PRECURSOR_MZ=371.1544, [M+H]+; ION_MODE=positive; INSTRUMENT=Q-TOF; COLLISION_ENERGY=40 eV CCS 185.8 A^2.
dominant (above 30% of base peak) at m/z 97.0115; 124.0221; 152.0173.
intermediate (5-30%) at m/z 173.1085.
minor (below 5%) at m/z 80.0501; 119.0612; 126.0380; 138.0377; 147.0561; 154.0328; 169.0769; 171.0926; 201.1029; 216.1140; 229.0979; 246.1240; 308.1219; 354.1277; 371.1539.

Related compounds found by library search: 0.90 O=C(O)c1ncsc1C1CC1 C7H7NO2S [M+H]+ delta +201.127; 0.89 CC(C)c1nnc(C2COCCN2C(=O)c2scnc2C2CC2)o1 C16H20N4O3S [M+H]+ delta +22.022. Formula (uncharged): C19H22N4O2S. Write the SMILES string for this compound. NC(=O)C1CCN(c2ccccc2NC(=O)c2scnc2C2CC2)CC1.
